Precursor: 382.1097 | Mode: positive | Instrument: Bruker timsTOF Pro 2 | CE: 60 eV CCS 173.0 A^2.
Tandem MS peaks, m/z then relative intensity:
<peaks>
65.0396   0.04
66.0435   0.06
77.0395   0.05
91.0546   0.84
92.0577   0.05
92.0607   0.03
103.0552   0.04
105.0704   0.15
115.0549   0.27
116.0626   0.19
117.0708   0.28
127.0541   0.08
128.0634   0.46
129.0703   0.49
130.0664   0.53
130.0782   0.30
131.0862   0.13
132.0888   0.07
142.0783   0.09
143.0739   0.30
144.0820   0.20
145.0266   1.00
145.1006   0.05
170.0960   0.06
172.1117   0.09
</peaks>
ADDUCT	[M+H-H2O]+
DIAGNOSTIC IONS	91.0546 = benzyl/tropylium
FORMULA	C19H20F3NO3S
SMILES	O=S(=O)(c1ccccc1C(F)(F)F)N(Cc1ccccc1)C(CO)C1CC1
